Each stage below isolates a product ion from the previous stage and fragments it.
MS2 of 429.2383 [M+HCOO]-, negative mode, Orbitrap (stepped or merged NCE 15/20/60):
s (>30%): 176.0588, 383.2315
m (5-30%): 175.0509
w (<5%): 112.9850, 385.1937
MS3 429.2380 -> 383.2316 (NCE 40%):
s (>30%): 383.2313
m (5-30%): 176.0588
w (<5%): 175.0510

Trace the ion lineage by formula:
C24H33N2O5- -(CH2O2)-> C23H31N2O3-
{"formula": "C23H32N2O3", "smiles": "CC1CCC2C(C)(C)C(O)CCC2(C)C12Cc1c(O)cc3c(c1O2)C(N)=NC3"}
